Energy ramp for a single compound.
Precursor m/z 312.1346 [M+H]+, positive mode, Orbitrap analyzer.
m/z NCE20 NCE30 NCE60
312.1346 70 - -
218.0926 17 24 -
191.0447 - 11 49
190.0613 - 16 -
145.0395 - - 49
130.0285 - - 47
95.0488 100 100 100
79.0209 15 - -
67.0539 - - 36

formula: C17H17N3O3
smiles: CCn1nc(C(=O)NC(C)c2ccco2)c2ccccc2c1=O
